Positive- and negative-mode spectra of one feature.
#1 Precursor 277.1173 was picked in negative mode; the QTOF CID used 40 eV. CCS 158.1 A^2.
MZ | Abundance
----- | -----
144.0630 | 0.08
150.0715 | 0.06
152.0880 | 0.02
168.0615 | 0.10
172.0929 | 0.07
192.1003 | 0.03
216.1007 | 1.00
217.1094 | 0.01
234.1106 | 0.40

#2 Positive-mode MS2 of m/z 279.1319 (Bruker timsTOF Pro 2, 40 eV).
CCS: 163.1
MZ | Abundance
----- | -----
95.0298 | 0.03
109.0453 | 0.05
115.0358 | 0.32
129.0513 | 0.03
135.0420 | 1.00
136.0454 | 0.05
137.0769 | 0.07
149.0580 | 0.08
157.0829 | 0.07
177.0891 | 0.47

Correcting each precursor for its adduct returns 278.1246 from 277.1173 as [M-H]-; 278.1246 from 279.1319 as [M+H]+.
1. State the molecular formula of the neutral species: C12H17F3N2O2
2. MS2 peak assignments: from the [M+H]+ precursor, 177.0891 C9H12F3+; 157.0829 C9H11F2+; 149.0580 C7H8F3+; 135.0420 C6H6F3+; 115.0358 C6H5F2+
3. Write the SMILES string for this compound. C(=O)(CC(N)=O)NC12CCC(C(F)(F)F)(CC1)CC2
4. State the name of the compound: N'-[4-(trifluoromethyl)bicyclo[2.2.2]octan-1-yl]propanediamide
